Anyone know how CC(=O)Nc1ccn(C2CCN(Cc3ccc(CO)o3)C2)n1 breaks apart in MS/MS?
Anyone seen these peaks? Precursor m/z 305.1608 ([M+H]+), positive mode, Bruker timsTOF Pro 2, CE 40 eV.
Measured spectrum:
69.0335	4
70.0649	9
80.0492	3
83.0492	83
108.0565	2
111.0445	100
117.0713	3
126.0666	6
162.0917	33
176.0822	5
177.1121	3
195.1247	11
Collision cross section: 168.5
